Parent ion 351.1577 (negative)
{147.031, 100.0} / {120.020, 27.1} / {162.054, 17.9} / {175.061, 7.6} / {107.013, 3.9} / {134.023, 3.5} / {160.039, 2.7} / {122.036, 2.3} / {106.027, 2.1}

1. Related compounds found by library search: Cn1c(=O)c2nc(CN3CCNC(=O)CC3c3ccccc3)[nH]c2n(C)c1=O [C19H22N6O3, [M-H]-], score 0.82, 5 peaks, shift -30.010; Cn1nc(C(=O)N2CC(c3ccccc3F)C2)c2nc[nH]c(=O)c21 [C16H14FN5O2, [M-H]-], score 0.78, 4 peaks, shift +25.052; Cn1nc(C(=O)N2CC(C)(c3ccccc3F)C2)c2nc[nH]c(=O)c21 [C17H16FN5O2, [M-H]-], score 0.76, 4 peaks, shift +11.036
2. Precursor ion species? [M-H]-
3. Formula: C18H20N6O2
4. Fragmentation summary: 147.031 C6H3N4O-; 120.020 C5H2N3O-
5. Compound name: 1-methyl-3-[(2S)-2-[2-(pyridin-2-yl)ethyl]pyrrolidine-1-carbonyl]-1H,6H,7H-pyrazolo[4,3-d]pyrimidin-7-one
6. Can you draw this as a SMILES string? n1(C)nc(C(=O)N2CCCC2CCc2ccccn2)c2nc[nH]c(=O)c21
7. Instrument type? Bruker timsTOF Pro 2
8. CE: 60 eV
9. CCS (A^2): 180.7
